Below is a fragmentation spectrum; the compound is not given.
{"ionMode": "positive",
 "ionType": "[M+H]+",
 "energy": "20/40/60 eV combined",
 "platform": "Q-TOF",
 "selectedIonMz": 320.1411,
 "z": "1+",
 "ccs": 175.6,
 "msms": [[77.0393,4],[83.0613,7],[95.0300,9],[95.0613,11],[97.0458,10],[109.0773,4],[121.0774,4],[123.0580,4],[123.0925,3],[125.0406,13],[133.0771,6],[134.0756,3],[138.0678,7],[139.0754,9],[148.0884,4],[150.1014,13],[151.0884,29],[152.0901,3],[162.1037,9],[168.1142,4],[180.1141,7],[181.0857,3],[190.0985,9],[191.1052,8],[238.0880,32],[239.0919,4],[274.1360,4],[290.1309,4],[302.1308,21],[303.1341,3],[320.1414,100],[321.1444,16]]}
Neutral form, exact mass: 319.1332. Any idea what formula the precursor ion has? C16H19FN3O3+. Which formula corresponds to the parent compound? C16H18FN3O3. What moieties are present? amide; benzene ring; pyrazole; aryl fluoride. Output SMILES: c1cnn(C)c1C1OCCC1NC(=O)COc1ccccc1F.
